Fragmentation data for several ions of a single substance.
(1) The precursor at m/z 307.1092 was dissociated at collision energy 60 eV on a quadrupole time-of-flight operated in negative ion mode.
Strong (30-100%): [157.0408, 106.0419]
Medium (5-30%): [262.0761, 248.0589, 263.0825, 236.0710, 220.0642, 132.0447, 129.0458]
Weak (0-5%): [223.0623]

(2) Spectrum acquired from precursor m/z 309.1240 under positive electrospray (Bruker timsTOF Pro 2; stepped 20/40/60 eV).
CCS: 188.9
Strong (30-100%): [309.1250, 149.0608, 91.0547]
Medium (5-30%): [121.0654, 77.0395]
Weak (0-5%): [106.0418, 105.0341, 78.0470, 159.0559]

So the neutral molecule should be 308.1165 from 307.1092 as [M-H]-, 308.1167 from 309.1240 as [M+H]+.
Provide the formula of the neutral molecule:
C18H16N2O3
Main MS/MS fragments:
from the [M-H]- precursor, 263.0825 C16H11N2O2-, 262.0761 C16H10N2O2-, 248.0589 C15H8N2O2-, 157.0408 C9H5N2O-, 106.0419 C7H6O-
Give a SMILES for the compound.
COc1cc(C(=O)Nc2ccc(-c3cnco3)cc2)ccc1C
